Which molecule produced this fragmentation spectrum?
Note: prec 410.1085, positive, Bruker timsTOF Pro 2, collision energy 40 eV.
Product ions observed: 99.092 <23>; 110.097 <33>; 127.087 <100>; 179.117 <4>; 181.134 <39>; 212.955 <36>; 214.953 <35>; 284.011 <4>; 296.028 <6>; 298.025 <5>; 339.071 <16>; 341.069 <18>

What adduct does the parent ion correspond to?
[M+H]+
Determine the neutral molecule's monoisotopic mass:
409.1001
Which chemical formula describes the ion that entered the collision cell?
C18H25BrN3O3+
Exercise: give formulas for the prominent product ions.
212.955 C8H6BrO2+, 181.134 C10H17N2O+, 127.087 C6H11N2O+
Write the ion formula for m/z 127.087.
C6H11N2O+
Assign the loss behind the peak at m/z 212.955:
C10H19N3O
Elemental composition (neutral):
C18H24BrN3O3
Unsaturation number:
8
Which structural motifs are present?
amide; lactam; methoxy; tertiary amine; benzene ring; piperidine; aryl bromide
Predicted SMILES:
COc1ccc(Br)c(C(=O)NC2CCN(C3CCN(C)C3=O)CC2)c1
Common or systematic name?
2-bromo-5-methoxy-N-[1-(1-methyl-2-oxopyrrolidin-3-yl)piperidin-4-yl]benzamide
